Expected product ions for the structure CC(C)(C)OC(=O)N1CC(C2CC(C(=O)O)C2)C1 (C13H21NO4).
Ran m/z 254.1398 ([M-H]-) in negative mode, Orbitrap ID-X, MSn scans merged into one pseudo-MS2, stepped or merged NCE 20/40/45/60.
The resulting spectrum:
57.0340 | 3.3 <C3H5O->
71.0137 | 12.0 <C3H3O2->
73.0653 | 2.1 <C4H9O->
125.0606 | 16.0 <C7H9O2->
136.0764 | 5.2 <C8H10NO->
154.0871 | 100.0 <C8H12NO2->
198.0766 | 3.5 <C9H12NO4->
254.1397 | 34.2 <C13H20NO4->
